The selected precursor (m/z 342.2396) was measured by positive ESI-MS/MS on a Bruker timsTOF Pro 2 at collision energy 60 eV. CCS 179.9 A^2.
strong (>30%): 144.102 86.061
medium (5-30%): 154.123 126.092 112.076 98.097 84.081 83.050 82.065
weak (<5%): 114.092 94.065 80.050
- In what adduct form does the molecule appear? [M+H]+
- Computed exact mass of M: 341.2315
- Best-fit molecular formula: C17H31N3O4
- Compound: 2-[(2S,4R)-2-(hydroxymethyl)-4-methoxypyrrolidin-1-yl]-N-[3-(2-oxoazepan-1-yl)propyl]acetamide
- Identify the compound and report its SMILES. COC1CC(CO)N(CC(=O)NCCCN2CCCCCC2=O)C1
